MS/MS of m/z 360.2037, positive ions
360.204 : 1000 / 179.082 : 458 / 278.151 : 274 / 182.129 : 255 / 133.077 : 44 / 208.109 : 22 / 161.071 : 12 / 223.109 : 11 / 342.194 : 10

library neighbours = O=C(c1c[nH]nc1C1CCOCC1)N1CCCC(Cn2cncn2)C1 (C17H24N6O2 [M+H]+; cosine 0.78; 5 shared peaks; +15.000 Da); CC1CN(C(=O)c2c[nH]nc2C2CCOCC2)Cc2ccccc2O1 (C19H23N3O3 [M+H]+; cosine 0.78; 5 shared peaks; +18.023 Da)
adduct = [M+H]+
formula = C18H25N5O3
fragments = 278.151 C14H20N3O3+, 182.129 C9H16N3O+, 179.082 C9H11N2O2+, 133.077 C8H9N2+
groups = amide; morpholine; pyrazole
smiles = Cn1cc(C2(C)CN(C(=O)c3c[nH]nc3C3CCOCC3)CCO2)cn1
name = 2-methyl-2-(1-methyl-1H-pyrazol-4-yl)-4-[3-(oxan-4-yl)-1H-pyrazole-4-carbonyl]morpholine
instrument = Bruker timsTOF Pro 2
collision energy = 20 eV
ccs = 178.2
